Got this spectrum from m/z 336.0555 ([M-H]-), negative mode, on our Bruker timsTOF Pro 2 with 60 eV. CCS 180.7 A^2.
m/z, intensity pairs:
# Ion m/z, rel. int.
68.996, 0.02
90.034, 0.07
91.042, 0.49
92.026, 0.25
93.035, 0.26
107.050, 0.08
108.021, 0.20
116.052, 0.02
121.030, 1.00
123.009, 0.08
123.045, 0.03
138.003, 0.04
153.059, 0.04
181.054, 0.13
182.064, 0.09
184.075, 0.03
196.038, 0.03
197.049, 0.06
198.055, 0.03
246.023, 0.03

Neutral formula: C15H15NO6S. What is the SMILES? COc1cccc(OC)c1S(=O)(=O)Nc1cccc(C(=O)O)c1. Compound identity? 3-(2,6-dimethoxybenzenesulfonamido)benzoic acid.
